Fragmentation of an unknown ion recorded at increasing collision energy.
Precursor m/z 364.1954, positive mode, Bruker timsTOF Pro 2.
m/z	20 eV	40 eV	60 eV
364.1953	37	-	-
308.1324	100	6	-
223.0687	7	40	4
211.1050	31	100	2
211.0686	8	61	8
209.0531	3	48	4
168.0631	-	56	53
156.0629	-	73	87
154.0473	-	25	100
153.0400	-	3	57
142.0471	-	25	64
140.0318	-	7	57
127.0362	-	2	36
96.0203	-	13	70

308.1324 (C14H16F2N5O+) is most intense at low collision energy but is overtaken by 154.0473 (C8H6F2N+) at high collision energy.
Adduct: [M+H]+
Fragments: 308.1324 C14H16F2N5O+, 223.0687 C11H9F2N2O+, 211.1050 C11H13F2N2+, 211.0686 C10H9F2N2O+, 209.0531 C10H7F2N2O+, 168.0631 C9H8F2N+, 156.0629 C8H8F2N+, 154.0473 C8H6F2N+
Formula: C18H23F2N5O
Smiles: CC(C)(C)n1cc(C(=O)N2CCCN(c3ccc(F)c(F)c3)CC2)nn1
